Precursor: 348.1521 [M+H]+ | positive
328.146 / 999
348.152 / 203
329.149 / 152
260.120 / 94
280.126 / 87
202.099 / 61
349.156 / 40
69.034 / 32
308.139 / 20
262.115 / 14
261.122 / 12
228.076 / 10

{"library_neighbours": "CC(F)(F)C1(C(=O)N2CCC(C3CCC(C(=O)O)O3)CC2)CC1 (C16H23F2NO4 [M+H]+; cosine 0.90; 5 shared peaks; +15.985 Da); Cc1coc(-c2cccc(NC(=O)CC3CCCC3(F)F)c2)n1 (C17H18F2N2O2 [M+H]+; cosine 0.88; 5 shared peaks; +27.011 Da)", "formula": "C18H19F2N3O2", "fragments": "328.146 C18H19FN3O2+, 280.126 C14H16F2N3O+, 69.034 C4H5O+", "groups": "amide; benzene ring", "smiles": "O=C(CC1CCCC1(F)F)Nc1cccc(-c2noc(C3CC3)n2)c1", "instrument": "Bruker timsTOF Pro 2", "collision_energy": "20 eV", "ccs": "187.0"}
